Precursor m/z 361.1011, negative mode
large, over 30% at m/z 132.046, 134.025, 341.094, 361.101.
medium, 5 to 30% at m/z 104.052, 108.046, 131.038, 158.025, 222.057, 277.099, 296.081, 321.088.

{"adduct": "[M-H]-", "neutral_mass": "362.1078", "formula": "C18H16F2N2O4", "neutral_losses": "FH (hydrogen fluoride) to 341.094", "groups": "amide; carbamate; benzene ring", "smiles": "O=C(Nc1ccccc1OCC(F)F)c1cccc(N2CCOC2=O)c1", "instrument": "Bruker timsTOF Pro 2", "collision_energy": "20/40/60 eV combined", "ccs": "182.8"}
